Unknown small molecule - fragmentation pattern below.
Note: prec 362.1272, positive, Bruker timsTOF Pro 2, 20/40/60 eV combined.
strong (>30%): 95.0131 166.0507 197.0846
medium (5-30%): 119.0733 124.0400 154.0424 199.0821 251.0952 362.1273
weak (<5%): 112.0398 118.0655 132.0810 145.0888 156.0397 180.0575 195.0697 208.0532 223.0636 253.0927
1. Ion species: [M+H]+
2. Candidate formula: C18H20ClN3O3
3. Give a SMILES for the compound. O=C(NCCC(=O)N1CCN(c2ccc(Cl)cc2)CC1)c1ccoc1
4. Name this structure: N-{3-[4-(4-chlorophenyl)piperazin-1-yl]-3-oxopropyl}furan-3-carboxamide
